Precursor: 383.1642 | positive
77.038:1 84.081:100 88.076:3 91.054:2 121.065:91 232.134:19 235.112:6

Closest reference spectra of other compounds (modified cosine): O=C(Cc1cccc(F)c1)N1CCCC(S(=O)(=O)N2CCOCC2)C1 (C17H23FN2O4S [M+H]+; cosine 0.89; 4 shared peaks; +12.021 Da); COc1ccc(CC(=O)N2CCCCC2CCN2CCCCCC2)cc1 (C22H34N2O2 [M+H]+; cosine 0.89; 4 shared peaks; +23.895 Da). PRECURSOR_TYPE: [M+H]+. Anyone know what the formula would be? C18H26N2O5S. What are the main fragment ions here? 232.134 C14H18NO2+, 121.065 C8H9O+, 88.076 C4H10NO+, 84.081 C5H10N+. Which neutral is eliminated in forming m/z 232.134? C4H9NO3S. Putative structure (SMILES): S(=O)(=O)(C1CCCN(C(=O)Cc2ccc(OC)cc2)C1)N1CCOCC1. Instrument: Bruker timsTOF Pro 2. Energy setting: 40 eV. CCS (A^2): 188.7.
